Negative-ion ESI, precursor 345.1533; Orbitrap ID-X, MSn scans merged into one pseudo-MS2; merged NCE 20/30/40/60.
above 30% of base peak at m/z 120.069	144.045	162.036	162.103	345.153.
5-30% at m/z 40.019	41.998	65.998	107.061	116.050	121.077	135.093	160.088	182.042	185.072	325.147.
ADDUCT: [M-H]-
FORMULA: C18H20F2N4O
PRECURSOR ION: C18H19F2N4O-
FRAGMENTS: 162.103 C9H12N3-; 162.036 C9H5FNO-; 144.045 C9H6NO-; 120.069 C7H8N2-; 41.998 CNO-
SMILES: O=C(NC(c1ccccc1)C(F)F)N1CCn2nc(C3CC3)cc2C1
